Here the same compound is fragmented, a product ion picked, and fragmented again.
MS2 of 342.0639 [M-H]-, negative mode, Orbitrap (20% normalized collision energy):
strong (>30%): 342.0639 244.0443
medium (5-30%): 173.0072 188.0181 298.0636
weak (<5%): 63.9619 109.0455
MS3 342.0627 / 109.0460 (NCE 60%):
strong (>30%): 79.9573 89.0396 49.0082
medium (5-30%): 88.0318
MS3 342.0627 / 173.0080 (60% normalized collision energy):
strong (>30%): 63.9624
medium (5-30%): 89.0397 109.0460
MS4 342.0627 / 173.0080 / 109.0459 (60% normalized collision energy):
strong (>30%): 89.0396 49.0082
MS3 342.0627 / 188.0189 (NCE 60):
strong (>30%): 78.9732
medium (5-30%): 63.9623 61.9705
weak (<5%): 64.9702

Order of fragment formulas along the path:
C15H17FNO3S2-, minus C8H11NO3S2 gives C7H6F-
C15H17FNO3S2-, minus C8H11NOS gives C7H6FO2S-, minus O2S gives C7H6F-
C15H17FNO3S2-, minus C8H10OS gives C7H7FNO2S-
Formula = C15H18FNO3S2
Smiles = S(=O)(=O)(Cc1cccc(F)c1)NCC(C)(O)Cc1ccsc1
